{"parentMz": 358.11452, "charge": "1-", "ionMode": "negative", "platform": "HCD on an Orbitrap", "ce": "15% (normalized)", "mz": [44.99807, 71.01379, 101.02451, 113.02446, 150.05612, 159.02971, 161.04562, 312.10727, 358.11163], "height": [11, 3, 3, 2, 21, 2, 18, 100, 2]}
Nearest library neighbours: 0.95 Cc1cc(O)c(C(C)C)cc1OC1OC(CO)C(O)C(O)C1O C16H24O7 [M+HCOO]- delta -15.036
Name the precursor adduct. [M+HCOO]-
Q: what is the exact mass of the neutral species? 313.1162
Which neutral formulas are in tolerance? C9H16N9O2P (-0.4 ppm), C14H19NO7 (+0.5 ppm), C9H20ClN5O5 (+3.3 ppm), C15H15N5O3 (-3.7 ppm), C15H20FNO3S (+4.9 ppm); 19 CHNOPSFCl formulas within 5 ppm
Neutral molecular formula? C14H19NO7
For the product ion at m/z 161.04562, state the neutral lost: C9H11NO4
Any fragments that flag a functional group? 113.02446 = hexuronic-acid or hexose ring fragment
What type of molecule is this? Fatty Acyls / Fatty acyl glycosides
Structure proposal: NC(=O)C(OC1OC(CO)C(O)C(O)C1O)c1ccccc1
